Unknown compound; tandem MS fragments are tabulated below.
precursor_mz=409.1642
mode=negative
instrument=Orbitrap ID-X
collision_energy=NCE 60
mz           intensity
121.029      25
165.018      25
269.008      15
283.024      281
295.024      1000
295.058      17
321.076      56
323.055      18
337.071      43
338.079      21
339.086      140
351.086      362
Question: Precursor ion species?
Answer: [M-H]-
Question: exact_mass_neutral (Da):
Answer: 410.1729
Question: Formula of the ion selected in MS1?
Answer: C24H25O6-
Question: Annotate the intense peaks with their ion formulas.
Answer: 351.086 C20H15O6-; 339.086 C19H15O6-; 283.024 C15H7O6-
Question: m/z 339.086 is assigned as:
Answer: C19H15O6-
Question: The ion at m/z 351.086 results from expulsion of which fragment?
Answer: C4H10
Question: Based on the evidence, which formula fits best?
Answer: C24H26O6
Question: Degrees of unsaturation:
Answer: 12
Question: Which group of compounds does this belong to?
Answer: Benzopyrans
Question: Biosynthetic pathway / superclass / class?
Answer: Shikimates and Phenylpropanoids; Xanthones
Question: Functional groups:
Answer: phenol; methoxy; benzene ring; prenyl
Question: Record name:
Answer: 1-Isomangostin
Question: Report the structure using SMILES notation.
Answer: COc1c(O)cc2oc3cc(O)c4c(c3c(=O)c2c1CC=C(C)C)OC(C)(C)CC4
